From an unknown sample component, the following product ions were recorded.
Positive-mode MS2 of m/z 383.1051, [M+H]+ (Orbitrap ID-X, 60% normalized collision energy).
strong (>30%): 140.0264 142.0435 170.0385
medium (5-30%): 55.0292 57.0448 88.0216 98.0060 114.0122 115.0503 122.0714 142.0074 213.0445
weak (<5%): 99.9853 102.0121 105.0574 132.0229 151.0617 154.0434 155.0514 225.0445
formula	C15H19ClN6O2S
smiles	CCn1c(CNc2cccc(Cl)c2)nnc1SCC(=O)NC(=O)NC
name	N-[({5-[(3-chloroanilino)methyl]-4-ethyl-4H-1,2,4-triazol-3-yl}sulfanyl)acetyl]-N'-methylurea
